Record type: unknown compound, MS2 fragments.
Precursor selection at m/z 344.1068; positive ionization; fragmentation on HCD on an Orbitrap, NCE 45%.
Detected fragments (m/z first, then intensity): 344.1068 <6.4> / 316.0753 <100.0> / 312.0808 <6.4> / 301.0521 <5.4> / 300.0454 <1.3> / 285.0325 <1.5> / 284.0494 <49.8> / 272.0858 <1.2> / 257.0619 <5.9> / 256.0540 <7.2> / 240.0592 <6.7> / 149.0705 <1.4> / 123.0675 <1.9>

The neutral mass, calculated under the [M+H]+ assumption, is 344.1068 - 1.0073 = 343.0995 Da.
formula_candidates=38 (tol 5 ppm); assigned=C17H17N3O3S; error=+1.3 ppm; rdbe=11
Peak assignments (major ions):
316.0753 C15H14N3O3S+, loss of ethylene (C2H4)
312.0808 C16H14N3O2S+, loss of methanol (CH4O)
301.0521 C14H11N3O3S+, loss of C3H7
284.0494 C14H10N3O2S+, loss of C3H8O
256.0540 C13H10N3OS+, loss of C4H8O2
240.0592 C13H10N3S+, loss of C4H8O3
Suggested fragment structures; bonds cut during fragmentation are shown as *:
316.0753 *OC(=O)c1sc2ncnc(Nc3ccccc3OC)c2c1C
312.0808 *c1ccccc1Nc1ncnc2sc(C(=O)OCC)c(C)c12
240.0592 *c1ccccc1Nc1ncnc2sc(*)c(C)c12
Taken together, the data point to CCOC(=O)c1sc2ncnc(Nc3ccccc3OC)c2c1C (C17H17N3O3S).
